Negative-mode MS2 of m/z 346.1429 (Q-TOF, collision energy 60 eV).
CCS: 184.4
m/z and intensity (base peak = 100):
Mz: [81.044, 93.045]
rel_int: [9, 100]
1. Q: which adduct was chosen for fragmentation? [M+Cl]-
2. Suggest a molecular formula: C17H21N5O
3. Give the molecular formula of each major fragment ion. 93.045 C5H5N2-; 81.044 C4H5N2-
4. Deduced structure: CN1CCC(CNC(=O)Nc2ccncc2)C1c1cccnc1
